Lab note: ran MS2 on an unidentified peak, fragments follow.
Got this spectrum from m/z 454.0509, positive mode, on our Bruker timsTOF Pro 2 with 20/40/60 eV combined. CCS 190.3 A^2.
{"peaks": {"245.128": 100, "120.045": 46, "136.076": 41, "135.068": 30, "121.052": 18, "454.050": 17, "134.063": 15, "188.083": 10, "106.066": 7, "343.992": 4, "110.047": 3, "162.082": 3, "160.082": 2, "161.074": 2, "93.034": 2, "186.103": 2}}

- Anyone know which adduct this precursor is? [M+H]+
- Empirical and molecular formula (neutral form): C18H17Cl2N5O3S
- What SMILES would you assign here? COc1ccccc1N(Cc1nnnn1C1CC1)S(=O)(=O)c1cc(Cl)ccc1Cl
- What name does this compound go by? 2,5-dichloro-N-[(1-cyclopropyl-1H-1,2,3,4-tetrazol-5-yl)methyl]-N-(2-methoxyphenyl)benzene-1-sulfonamide
